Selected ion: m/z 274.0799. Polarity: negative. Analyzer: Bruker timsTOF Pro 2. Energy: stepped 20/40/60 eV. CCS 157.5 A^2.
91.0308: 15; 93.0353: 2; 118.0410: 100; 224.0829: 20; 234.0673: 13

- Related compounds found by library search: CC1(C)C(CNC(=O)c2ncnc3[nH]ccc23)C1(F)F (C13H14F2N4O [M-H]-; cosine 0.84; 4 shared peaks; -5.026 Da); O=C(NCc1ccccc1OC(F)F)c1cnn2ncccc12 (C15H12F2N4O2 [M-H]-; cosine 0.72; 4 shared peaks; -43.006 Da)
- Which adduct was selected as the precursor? [M-H]-
- Which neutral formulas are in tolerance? C14H11F2N3O (+0.6 ppm), C7H16F2N3O4P (+9.2 ppm), C8H14ClN7O2 (-9.4 ppm), C9H17F3NO3P (-9.6 ppm); 28 CHNOPSFCl formulas within 10 ppm
- Proposed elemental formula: C14H11F2N3O
- Formula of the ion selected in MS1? C14H10F2N3O-
- Compute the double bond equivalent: 10
- Structure, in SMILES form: N#Cc1ccc(NCc2ccccc2OC(F)F)nc1
